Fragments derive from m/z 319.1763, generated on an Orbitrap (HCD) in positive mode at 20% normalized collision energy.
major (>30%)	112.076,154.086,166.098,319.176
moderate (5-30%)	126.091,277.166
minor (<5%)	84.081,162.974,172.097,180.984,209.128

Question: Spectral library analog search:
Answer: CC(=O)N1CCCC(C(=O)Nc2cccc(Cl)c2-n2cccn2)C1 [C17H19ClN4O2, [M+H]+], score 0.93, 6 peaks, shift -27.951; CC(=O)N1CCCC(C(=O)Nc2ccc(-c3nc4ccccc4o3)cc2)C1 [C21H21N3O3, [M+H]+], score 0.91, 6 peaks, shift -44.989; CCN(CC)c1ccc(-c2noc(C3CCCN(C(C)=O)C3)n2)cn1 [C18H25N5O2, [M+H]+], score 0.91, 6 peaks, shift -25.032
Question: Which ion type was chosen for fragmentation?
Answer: [M+H]+
Question: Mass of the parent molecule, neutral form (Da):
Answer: 318.1692
Question: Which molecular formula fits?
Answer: C16H22N4O3
Question: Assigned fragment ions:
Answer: 277.166 C14H21N4O2+; 166.098 C8H12N3O+; 154.086 C8H12NO2+; 126.091 C7H12NO+; 112.076 C6H10NO+; 84.081 C5H10N+
Question: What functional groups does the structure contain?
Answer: amide, pyridine, piperidine
Question: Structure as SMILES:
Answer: CC(=O)N1CCCC(C(=O)Nc2cc(C(=O)N(C)C)ccn2)C1
